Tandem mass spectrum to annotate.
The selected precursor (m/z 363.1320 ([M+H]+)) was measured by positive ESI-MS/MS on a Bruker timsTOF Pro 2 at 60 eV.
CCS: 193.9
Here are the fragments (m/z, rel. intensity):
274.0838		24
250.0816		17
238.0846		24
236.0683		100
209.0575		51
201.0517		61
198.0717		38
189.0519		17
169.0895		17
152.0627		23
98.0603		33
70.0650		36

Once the [M+H]+ adduct is accounted for, M = 363.1320 - 1.0073 = 362.1247 Da.
Elemental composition C19H17F3N2O2 (+1.4 ppm, RDBE 11), picked from 109 formulas within 10 ppm.
Taking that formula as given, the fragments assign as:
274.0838 C16H11F3N+, loss of C3H7NO2
236.0683 C13H9F3N+, loss of C6H9NO2
198.0717 C13H9FN+, loss of C6H9F2NO2
98.0603 C5H8NO+, loss of C14H10F3NO
70.0650 C4H8N+, loss of C15H10F3NO2
What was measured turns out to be O=C1CCC(C(=O)Nc2ccc(-c3ccccc3)c(C(F)(F)F)c2)CN1, i.e. C19H17F3N2O2.
